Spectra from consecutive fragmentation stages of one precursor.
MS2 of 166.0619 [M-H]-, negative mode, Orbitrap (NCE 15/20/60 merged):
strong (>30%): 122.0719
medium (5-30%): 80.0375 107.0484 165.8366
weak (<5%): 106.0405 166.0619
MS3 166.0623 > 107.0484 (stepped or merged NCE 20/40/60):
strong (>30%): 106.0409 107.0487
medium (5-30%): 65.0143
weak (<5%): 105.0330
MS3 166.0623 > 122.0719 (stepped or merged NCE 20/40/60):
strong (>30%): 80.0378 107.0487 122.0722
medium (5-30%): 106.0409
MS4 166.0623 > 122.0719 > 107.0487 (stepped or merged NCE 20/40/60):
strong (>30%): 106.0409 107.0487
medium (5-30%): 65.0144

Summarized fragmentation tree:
C7H8N3O2- -(C2H3O2)-> C5H5N3-
C7H8N3O2- -(CO2)-> C6H8N3- -(CH3)-> C5H5N3-
{"formula": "C7H9N3O2", "class": "Amino acids, peptides, and analogues", "name": "Spinacine", "smiles": "n1c[nH]c2c1CC(C(=O)O)NC2"}
